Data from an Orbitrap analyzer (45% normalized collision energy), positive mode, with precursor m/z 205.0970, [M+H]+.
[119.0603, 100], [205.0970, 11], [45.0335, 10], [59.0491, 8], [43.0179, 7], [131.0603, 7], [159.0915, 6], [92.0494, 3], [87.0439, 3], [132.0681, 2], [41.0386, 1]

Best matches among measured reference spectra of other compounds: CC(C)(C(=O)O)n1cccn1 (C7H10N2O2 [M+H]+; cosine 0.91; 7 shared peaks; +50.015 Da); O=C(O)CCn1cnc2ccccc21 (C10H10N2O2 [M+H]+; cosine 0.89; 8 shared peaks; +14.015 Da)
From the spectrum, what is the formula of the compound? C11H12N2O2
What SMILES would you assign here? CC(Cn1cnc2ccccc21)C(=O)O
